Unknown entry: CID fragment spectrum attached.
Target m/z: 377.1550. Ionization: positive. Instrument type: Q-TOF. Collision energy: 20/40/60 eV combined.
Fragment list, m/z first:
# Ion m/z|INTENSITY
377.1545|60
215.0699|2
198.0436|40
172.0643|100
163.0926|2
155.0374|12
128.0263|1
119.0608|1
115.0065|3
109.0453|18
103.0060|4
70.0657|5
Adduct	[M+H]+
Neutral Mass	376.1466
Precursor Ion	C19H23ClFN4O+
Formula	C19H22ClFN4O
Groups	urea, benzene ring, pyrrolidine, pyrazole, aryl fluoride, aryl chloride
Smiles	O=C(NCC1(c2ccc(F)cc2)CCC1)N1CCC(n2cc(Cl)cn2)C1
Name	3-(4-chloro-1H-pyrazol-1-yl)-N-{[1-(4-fluorophenyl)cyclobutyl]methyl}pyrrolidine-1-carboxamide
